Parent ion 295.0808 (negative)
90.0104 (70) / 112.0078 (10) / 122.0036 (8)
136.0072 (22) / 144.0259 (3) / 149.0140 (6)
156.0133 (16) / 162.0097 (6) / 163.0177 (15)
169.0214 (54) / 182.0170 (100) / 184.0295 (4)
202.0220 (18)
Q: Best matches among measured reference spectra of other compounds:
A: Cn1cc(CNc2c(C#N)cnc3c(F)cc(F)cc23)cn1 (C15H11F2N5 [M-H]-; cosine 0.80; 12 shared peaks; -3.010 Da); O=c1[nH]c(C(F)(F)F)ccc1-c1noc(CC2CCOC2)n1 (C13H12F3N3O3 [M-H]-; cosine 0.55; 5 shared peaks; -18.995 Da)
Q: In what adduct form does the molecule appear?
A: [M-H]-
Q: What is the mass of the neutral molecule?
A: 296.0874
Q: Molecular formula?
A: C16H10F2N4
Q: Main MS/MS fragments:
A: 202.0220 C10H2F2N3-, 182.0170 C10HFN3-, 169.0214 C10H2FN2-, 163.0177 C10HN3-, 156.0133 C9HFN2-
Q: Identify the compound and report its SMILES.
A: N#Cc1cnc2c(F)cc(F)cc2c1NCc1cccnc1
Q: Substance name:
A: 6,8-difluoro-4-{[(pyridin-3-yl)methyl]amino}quinoline-3-carbonitrile
Q: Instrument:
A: Bruker timsTOF Pro 2
Q: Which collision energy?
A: 60 eV
Q: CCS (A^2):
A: 163.3
